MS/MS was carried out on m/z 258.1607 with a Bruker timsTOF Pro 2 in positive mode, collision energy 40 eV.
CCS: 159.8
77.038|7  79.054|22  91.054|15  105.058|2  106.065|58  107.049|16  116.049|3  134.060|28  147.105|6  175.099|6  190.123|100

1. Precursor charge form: [M+H]+
2. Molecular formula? C15H19N3O
3. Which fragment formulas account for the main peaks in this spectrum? 190.123 C12H16NO+, 134.060 C8H8NO+, 106.065 C7H8N+, 91.054 C7H7+, 79.054 C6H7+
4. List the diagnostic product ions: 91.054 = benzyl/tropylium, 77.038 = phenyl
5. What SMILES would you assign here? CC(C)(C)C(=O)Nc1cccc(Cn2cccn2)c1
6. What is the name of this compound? 2,2-dimethyl-N-{3-[(1H-pyrazol-1-yl)methyl]phenyl}propanamide
